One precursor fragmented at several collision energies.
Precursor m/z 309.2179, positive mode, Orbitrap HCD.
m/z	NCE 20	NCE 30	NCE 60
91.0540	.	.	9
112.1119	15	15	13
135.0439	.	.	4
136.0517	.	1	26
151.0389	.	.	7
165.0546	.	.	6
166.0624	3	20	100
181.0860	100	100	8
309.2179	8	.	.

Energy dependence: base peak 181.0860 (C10H13O3+) at low CE -> 166.0624 (C9H10O3+) at high CE.
ADDUCT: [M+H]+
FORMULA: C17H28N2O3
SMILES: CCN1CCCC1CNCc1ccc(OC)c(OC)c1OC
